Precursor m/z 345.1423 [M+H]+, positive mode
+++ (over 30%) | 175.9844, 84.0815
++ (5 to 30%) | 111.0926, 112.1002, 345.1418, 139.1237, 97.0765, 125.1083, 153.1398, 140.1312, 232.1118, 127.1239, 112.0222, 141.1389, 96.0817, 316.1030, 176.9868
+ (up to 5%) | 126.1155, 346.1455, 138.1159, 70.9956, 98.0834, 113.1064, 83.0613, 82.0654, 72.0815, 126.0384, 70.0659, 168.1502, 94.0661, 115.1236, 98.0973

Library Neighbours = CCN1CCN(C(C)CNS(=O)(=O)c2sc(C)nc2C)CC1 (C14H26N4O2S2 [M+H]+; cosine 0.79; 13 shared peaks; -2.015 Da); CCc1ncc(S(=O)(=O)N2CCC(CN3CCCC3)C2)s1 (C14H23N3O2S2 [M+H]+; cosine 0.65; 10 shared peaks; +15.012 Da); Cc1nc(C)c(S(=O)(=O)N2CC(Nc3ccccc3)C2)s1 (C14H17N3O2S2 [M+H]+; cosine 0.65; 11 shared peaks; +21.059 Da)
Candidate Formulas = C12H29N2O3PS2 (-2.0 ppm), C14H24N4O2S2 (+2.8 ppm), C16H22F2N2O2S (-5.8 ppm), C18H20N2O5 (-6.4 ppm); 71 CHNOPSFCl formulas within 10 ppm
Formula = C14H24N4O2S2
Smiles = C1CN(CC)CCN1C1CN(S(=O)(=O)c2sc(C)nc2C)C1
Instrument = Bruker timsTOF Pro 2
Collision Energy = 40 eV
Ccs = 176.8
